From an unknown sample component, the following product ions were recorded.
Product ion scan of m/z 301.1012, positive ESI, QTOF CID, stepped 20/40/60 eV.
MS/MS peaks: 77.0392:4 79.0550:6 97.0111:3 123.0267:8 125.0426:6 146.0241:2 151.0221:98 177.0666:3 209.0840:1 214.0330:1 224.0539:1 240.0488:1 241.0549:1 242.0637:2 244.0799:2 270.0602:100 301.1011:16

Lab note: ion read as [M+H]+, so M = 301.1012 - 1.0073 = 300.0939 Da.
Mass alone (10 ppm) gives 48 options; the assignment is C16H16N2O2S, error +2.2 ppm, RDBE 10.
Fragment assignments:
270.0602 C15H12NO2S+, loss of methylamine (CH5N)
177.0666 C9H9N2O2+, loss of C7H8S
151.0221 C8H7OS+, loss of C8H10N2O
125.0426 C7H9S+, loss of C9H8N2O2
123.0267 C7H7S+, loss of C9H10N2O2
79.0550 C6H7+, loss of C10H10N2O2S
77.0392 C6H5+, loss of C10H12N2O2S; phenyl
Verdict: N-[3-(methylcarbamoyl)phenyl]-4H,5H,6H-cyclopenta[b]thiophene-2-carboxamide, formula C16H16N2O2S, SMILES CNC(=O)c1cccc(NC(=O)c2cc3c(s2)CCC3)c1.
Exact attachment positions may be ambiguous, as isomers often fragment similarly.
